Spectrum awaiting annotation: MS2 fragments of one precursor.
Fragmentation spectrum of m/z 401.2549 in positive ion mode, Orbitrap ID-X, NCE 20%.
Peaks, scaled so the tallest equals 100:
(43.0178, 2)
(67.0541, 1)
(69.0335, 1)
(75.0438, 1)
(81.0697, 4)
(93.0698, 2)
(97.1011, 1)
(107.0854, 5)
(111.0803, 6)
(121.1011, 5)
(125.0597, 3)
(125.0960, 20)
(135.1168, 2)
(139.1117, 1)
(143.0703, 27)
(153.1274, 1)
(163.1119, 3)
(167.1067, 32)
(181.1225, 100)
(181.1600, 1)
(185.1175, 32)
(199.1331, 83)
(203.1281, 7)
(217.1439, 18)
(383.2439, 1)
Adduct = [M+H]+
Formula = C21H36O7
Name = Bonactin
Smiles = CCC(O)CC1CCC(C(C)C(=O)OC(C)CC2CCC(C(C)C(=O)O)O2)O1
Main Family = Streptomycetaceae
